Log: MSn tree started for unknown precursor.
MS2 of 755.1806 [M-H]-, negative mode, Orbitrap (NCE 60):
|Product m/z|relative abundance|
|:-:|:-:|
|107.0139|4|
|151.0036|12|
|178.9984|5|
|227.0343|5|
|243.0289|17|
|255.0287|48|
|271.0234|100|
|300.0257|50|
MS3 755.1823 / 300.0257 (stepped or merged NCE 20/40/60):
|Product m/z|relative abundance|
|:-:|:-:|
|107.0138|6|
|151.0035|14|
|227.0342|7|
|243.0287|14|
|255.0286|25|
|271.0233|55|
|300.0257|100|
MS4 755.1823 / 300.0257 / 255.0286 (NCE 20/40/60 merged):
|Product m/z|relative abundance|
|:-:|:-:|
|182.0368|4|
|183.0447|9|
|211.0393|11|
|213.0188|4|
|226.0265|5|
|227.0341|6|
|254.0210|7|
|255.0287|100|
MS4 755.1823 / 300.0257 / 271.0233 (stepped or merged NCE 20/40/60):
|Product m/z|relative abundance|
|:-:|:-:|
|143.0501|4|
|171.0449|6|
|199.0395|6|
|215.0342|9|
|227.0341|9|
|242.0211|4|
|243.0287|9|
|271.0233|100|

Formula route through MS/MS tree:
C36H35O18-, minus C21H27O11 gives C15H8O7-, minus CHO2 gives C14H7O5-
C36H35O18-, minus C21H27O11 gives C15H8O7-, minus CHO gives C14H7O6-
{"formula": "C36H36O18", "class": "Flavonoid glycosides", "name": "Variabiloside E", "smiles": "CC1OC(OCC2OC(Oc3c(-c4ccc(O)c(O)c4)oc4cc(O)cc(O)c4c3=O)C(O)C(O)C2OC(=O)C=Cc2ccc(O)cc2)C(O)C(O)C1O", "main_family": "Rubiaceae"}
